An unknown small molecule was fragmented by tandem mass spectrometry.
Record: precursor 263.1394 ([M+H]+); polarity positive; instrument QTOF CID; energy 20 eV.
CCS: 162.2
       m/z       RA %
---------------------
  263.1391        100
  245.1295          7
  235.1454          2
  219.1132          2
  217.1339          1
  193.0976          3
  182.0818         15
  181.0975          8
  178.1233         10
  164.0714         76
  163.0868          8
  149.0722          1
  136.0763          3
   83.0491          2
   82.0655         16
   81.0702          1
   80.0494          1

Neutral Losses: H2O (water) to 245.1295
Formula: C14H18N2O3
Smiles: O=C(c1coc(C2CCCC2)n1)N1C2COCC1C2
Name: 6-(2-cyclopentyl-1,3-oxazole-4-carbonyl)-3-oxa-6-azabicyclo[3.1.1]heptane
